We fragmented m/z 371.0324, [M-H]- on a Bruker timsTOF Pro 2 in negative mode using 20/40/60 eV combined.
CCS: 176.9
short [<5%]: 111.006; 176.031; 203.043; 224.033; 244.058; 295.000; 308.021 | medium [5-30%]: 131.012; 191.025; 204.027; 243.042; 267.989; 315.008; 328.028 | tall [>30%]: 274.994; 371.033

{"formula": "C15H11F3N2O4S", "smiles": "CC1Oc2ccc(NS(=O)(=O)c3ccc(F)c(F)c3F)cc2NC1=O"}
